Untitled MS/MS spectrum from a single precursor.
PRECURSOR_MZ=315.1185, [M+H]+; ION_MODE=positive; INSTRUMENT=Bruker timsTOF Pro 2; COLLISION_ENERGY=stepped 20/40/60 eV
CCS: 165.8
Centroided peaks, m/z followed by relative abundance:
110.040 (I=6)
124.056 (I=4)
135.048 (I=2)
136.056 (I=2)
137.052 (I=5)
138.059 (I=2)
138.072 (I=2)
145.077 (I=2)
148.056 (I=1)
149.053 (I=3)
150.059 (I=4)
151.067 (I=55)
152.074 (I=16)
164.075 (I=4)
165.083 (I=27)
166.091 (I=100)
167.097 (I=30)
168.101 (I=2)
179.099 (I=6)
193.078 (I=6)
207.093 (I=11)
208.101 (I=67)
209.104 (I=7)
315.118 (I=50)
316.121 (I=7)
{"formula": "C14H19FN2O3S", "smiles": "CCCS(=O)(=O)CC(=O)N1CCN(C)c2cc(F)ccc21"}
